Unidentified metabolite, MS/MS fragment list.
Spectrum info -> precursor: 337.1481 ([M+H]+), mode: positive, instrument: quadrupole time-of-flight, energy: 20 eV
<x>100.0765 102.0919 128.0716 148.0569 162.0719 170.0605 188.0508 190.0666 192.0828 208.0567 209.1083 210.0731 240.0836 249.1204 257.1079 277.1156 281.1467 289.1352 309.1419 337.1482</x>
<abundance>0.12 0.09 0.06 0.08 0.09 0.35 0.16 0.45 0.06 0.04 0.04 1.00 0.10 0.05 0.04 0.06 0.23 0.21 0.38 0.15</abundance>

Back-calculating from [M+H]+, 337.1481 - 1.0073 yields a neutral mass of 336.1408 Da.
Candidates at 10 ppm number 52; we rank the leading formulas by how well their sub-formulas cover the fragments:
C16H18F2N4O2 +3.1 ppm, 93%
C10H20N6O7 +4.4 ppm, 58%
C8H22F2N6O4S +5.0 ppm, 56%
Formula C16H18F2N4O2 matches the most product ion signal (+3.1 ppm, 9 rings plus double bonds).
Fragment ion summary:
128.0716 C6H10NO2+, loss of C10H9F2N3
102.0919 C5H12NO+, loss of C11H7F2N3O
100.0765 C5H10NO+, loss of C11H9F2N3O
Cleaved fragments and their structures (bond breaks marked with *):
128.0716 *C(=O)N1CCC(OC)C1
102.0919 *N1CCC(OC)C1
100.0765 *N1CCC(OC)C1
These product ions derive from COC1CCN(C(=O)c2cn(CC(F)(F)c3ccccc3)nn2)C1, molecular formula C16H18F2N4O2.
